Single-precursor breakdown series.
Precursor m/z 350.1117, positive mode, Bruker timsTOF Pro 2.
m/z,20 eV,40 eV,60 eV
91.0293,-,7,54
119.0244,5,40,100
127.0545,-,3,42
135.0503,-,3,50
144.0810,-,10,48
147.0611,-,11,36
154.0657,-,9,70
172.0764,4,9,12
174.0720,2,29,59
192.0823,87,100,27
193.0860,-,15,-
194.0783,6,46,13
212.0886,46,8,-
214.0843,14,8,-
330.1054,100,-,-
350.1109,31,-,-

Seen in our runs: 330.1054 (C17H14F2N3O2+) tops the low-energy scan, 119.0244 (C6H3N2O+) tops the high-energy scan.
Q: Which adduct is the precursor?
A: [M+H]+
Q: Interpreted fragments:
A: 330.1054 C17H14F2N3O2+; 214.0843 C11H11F3N+; 212.0886 C11H12F2NO+; 192.0823 C11H11FNO+; 154.0657 C11H8N+; 144.0810 C10H10N+; 127.0545 C10H7+; 119.0244 C6H3N2O+
Q: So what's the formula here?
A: C17H14F3N3O2
Q: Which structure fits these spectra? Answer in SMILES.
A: c1(C(=O)N2CC(O)CC2c2ccccc2C(F)(F)F)cc(C#N)c[nH]1
